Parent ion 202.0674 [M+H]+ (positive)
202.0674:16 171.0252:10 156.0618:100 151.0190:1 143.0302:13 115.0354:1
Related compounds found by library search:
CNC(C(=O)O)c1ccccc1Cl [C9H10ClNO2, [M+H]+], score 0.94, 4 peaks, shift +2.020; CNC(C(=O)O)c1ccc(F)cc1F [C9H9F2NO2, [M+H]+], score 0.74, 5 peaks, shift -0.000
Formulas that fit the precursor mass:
C9H9F2NO2 (-0.1 ppm), C4H10ClF2N5 (+4.2 ppm)
Provide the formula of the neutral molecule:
C9H9F2NO2
Which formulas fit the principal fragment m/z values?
171.0252 C8H5F2O2+, 156.0618 C8H8F2N+, 143.0302 C7H5F2O+
Which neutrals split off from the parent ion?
CH5N (methylamine) to 171.0252, CH2O2 (formic acid (or H2O + CO)) to 156.0618
What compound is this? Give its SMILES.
C(NC)(C(=O)O)c1cc(F)ccc1F
Which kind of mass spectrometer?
Orbitrap ID-X
CE:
NCE 20
